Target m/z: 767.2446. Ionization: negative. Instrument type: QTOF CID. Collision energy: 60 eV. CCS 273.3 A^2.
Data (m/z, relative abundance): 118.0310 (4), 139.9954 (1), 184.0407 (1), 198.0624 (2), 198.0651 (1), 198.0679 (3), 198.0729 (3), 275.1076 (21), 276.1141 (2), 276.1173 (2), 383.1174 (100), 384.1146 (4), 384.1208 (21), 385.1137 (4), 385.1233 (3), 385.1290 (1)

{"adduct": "[2M-H]-", "formula": "C19H20N4O3S", "groups": "amide; sulfonamide; benzene ring; imidazole", "smiles": "n1(Cc2cccc(NC(=O)c3ccc(S(=O)(=O)N(C)C)cc3)c2)ccnc1"}
